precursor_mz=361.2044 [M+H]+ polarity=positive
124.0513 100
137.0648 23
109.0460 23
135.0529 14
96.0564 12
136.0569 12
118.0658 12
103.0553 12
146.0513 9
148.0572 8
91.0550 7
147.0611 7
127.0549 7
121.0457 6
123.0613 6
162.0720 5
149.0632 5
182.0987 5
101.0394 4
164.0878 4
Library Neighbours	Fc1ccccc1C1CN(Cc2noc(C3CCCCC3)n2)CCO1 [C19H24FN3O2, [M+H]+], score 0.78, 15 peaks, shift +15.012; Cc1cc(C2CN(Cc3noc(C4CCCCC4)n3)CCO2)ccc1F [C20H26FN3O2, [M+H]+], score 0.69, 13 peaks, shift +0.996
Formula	C19H25FN4O2
Groups	urea; benzene ring; morpholine; pyrazole; aryl fluoride
Smiles	CCC(C)n1nc(NC(=O)N2CCOC(c3ccc(F)cc3)C2)cc1C
Instrument	Bruker timsTOF Pro 2
Collision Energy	60 eV
Ccs	193.9
